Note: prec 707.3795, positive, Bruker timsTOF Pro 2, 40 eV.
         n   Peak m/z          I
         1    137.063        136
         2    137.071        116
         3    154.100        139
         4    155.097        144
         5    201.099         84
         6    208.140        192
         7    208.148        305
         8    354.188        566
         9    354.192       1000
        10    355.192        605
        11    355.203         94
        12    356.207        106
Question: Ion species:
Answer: [2M+H]+
Question: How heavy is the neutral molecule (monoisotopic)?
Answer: 353.1852
Question: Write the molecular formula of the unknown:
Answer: C19H23N5O2
Question: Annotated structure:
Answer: CCC(C)(NC(=O)c1ccccc1)c1noc(-c2cc(C(C)C)[nH]n2)n1
